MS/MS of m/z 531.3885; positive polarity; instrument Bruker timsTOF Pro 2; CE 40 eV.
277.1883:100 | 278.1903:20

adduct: [2M+Na]+
formula: C14H26N2O2
